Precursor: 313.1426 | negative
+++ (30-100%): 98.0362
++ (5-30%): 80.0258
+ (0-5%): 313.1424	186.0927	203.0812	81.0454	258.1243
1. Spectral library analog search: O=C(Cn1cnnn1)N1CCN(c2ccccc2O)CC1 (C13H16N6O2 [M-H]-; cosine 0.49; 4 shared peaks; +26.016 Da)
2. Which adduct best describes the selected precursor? [M-H]-
3. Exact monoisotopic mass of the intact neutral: 314.1491
4. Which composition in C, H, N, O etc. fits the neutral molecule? C15H18N6O2
5. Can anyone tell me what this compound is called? N-cyclopropyl-3-phenyl-2-[2-(1H-1,2,3,4-tetrazol-1-yl)acetamido]propanamide
6. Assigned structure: O=C(Cn1cnnn1)NC(Cc1ccccc1)C(=O)NC1CC1
7. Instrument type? Bruker timsTOF Pro 2
8. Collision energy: 20 eV
9. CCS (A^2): 174.2
